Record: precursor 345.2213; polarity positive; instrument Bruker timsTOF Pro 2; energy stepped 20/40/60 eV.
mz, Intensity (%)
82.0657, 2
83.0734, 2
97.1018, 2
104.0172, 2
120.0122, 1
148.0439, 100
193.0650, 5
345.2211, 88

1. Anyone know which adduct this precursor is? [M+H]+
2. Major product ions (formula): 148.0439 C5H10NO2S+
3. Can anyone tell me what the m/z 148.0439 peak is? C5H10NO2S+
4. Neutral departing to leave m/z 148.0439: C12H23NO
5. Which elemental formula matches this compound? C17H32N2O3S
6. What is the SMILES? O=C(CN1CCS(=O)(=O)CC1)NC1CCCC(C(C)(C)C)CC1
